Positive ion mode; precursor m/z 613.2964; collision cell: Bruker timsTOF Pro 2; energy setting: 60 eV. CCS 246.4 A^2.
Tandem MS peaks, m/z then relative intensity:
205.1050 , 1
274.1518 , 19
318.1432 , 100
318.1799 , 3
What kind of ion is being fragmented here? [2M+Na]+
What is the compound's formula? C14H21N3O4
Write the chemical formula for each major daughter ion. 318.1432 C14H21N3NaO4+, 274.1518 C13H21N3NaO2+
Functional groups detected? amide, morpholine
Assigned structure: Cc1nn(CC(=O)N2CCOCC2CC2CCC2)c(=O)o1
